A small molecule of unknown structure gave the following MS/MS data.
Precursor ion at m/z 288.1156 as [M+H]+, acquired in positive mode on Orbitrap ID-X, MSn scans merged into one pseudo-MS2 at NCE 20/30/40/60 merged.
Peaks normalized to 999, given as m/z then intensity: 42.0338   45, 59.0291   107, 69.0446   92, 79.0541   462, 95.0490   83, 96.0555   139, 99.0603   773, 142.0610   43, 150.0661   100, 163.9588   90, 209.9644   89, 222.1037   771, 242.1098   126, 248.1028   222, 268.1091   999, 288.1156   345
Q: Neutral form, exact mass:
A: 287.1081
Q: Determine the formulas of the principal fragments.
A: 268.1091 C12H15FN3O3+; 248.1028 C12H14N3O3+; 222.1037 C11H13FN3O+; 99.0603 C6H8F+; 79.0541 C6H7+
Q: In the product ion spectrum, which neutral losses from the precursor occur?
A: FH (hydrogen fluoride) to 268.1091
Q: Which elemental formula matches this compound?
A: C12H15F2N3O3
Q: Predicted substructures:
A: carboxylic acid; amide; pyrazole
Q: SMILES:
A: O=C(O)Cn1cc(NC(=O)C2CCC(F)(F)CC2)cn1
